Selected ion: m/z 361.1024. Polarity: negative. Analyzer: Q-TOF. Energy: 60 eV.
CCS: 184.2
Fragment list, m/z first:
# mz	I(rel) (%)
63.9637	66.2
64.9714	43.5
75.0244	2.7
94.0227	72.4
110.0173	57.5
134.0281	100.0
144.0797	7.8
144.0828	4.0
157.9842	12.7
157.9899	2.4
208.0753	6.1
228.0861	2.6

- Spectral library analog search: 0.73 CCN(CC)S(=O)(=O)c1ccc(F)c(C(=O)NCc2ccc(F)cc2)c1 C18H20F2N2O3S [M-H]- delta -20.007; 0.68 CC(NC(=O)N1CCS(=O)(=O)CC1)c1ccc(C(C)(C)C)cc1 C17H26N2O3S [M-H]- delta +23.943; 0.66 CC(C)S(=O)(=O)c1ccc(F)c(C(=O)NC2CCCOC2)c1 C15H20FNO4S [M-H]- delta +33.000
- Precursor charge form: [M-H]-
- Which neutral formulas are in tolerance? C18H19FN2O3S (-1.0 ppm), C12H19ClN6O5 (-2.4 ppm), C9H18F3N6O4P (+4.8 ppm), C16H23ClO7 (-9.8 ppm); 121 CHNOPSFCl formulas within 10 ppm
- Formula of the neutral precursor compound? C18H19FN2O3S
- What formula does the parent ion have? C18H18FN2O3S-
- Identify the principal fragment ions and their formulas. 134.0281 C4H8NO2S-; 94.0227 C6H3F-; 63.9637 O2S-
- SMILES: O=C(NCc1ccccc1)c1ccc(F)c(S(=O)(=O)N2CCCC2)c1
